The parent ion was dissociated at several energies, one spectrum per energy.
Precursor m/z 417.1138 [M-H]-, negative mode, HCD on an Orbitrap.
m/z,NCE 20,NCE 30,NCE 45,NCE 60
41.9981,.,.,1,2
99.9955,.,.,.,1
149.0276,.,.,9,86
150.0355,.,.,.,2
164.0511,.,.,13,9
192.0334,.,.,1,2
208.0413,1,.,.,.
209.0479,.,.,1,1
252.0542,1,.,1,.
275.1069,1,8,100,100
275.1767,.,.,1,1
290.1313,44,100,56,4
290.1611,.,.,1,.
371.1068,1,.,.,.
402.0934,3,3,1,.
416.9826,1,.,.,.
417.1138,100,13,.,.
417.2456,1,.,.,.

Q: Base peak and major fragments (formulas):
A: 290.1313 C15H17FN3O2-
Q: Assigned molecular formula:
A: C20H20ClFN4O3
Q: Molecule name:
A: N-[1-(4-chloro-1H-pyrrole-2-carbonyl)piperidin-4-yl]-7-fluoro-4-methoxy-1H-indole-2-carboxamide
Q: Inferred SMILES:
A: COc1ccc(F)c2[nH]c(C(=O)NC3CCN(C(=O)c4cc(Cl)c[nH]4)CC3)cc12
